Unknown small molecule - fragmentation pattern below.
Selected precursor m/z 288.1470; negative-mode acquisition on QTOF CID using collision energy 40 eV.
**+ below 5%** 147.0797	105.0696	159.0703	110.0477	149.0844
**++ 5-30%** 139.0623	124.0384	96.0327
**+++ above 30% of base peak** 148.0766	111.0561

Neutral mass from [M-H]-: 288.1470 + 1.0073 = 289.1543 Da.
Elemental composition C14H19N5O2 (+1.4 ppm, RDBE 8), picked from 12 formulas within 10 ppm.
Here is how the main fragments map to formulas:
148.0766 C9H10NO-, loss of C5H8N4O
139.0623 C5H7N4O-, loss of C9H11NO
Formula C14H19N5O2 - structure CCc1ccc(C(=O)NC(C)(COC)c2nn[nH]n2)cc1.
